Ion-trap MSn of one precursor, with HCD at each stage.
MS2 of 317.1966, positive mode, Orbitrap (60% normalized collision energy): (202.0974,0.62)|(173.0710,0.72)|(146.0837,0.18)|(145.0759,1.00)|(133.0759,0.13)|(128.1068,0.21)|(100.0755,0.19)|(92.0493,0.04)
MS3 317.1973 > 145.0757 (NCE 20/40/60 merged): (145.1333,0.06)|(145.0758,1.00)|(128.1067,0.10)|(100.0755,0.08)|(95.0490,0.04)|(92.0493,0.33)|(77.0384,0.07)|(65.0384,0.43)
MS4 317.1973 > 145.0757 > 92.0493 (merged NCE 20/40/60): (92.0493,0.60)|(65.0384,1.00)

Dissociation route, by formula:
C17H25N4O2+ -(C8H16N2O2)-> C9H9N2+ -(C3H3N)-> C6H6N+
Q: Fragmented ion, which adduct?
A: [M+H]+
Q: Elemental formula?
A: C17H24N4O2
Q: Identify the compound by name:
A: 2-(2-methyl-1H-benzimidazol-1-yl)-N-[3-(4-morpholinyl)propyl]acetamide
Q: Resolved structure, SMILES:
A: C1COCCN1CCCNC(=O)Cn1c(C)nc2ccccc21
